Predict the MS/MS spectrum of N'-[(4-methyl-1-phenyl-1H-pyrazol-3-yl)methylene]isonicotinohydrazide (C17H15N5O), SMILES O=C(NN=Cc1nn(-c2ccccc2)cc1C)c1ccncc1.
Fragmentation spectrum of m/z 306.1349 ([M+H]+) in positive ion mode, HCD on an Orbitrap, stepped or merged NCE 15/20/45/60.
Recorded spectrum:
# tall
306.1350 [C17H16N5O+]
# medium
79.0413 [C5H5N+] 80.0492 [C5H6N+] 104.0492 105.0445 [C6H5N2+] 121.0394 [C6H5N2O+] 123.0551 [C6H7N2O+] 184.0869 [C11H10N3+]
